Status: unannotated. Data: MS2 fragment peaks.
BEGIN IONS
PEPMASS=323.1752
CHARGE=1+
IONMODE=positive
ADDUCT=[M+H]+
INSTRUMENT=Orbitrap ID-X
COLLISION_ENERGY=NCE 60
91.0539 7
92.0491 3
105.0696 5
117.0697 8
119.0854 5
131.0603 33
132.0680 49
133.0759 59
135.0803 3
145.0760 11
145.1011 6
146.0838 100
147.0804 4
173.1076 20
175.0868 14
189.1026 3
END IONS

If [M+H]+ is correct, the neutral compound is 323.1752 - 1.0073 = 322.1679 Da.
A 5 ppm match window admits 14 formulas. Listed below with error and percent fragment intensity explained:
C20H22N2O2 -0.6 ppm, 100%
C15H23ClN6 +2.0 ppm, 98%
C13H19FN8O +4.2 ppm, 100%
C17H23FN2O3 -4.2 ppm, 100%
Parsimony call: C20H22N2O2 (-0.6 ppm, RDBE 11) beats C13H19FN8O, which covers the fragments equally but needs more heteroatom kinds.
Major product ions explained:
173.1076 C11H13N2+, loss of C9H10O2
146.0838 C9H10N2+, loss of C11H13O2
133.0759 C8H9N2+, loss of C12H14O2
132.0680 C8H8N2+, loss of C12H15O2
131.0603 C8H7N2+, loss of C12H16O2
Annotated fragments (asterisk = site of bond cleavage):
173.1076 *CC(*)Cn1c(C)nc2ccccc21
146.0838 *Cn1c(C)nc2ccccc21
133.0759 *n1c(C)nc2ccccc21
132.0680 *n1c(C)nc2ccccc21
Everything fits Cc1nc2ccccc2n1CC(O)COc1ccc2c(c1)CCC2, a C20H22N2O2 molecule.
Stereochemistry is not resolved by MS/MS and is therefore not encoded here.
